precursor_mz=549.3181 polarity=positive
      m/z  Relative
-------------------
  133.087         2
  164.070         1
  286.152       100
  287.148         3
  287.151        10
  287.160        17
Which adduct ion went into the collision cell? [2M+Na]+. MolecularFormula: C14H21N3O2. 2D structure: CC(NC(=O)CNC(=O)C(C)(C)C)c1ccccn1. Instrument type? Bruker timsTOF Pro 2. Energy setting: 40 eV. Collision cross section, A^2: 237.7.
